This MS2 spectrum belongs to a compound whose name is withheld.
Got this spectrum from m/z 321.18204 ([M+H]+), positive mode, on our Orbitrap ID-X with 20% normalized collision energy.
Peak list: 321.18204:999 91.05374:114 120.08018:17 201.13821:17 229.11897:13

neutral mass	320.1749
precursor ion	C18H21N6+
fragments	91.05374 C7H7+
diagnostic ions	91.05374 = benzyl/tropylium
formula	C18H20N6
rdbe	12
groups	tertiary amine, aniline nitrogen, benzene ring, pyrrolidine, pyrazole, pyrimidine
smiles	c1ccc(CN2CC3CN(c4ncnc5[nH]ncc45)CC3C2)cc1
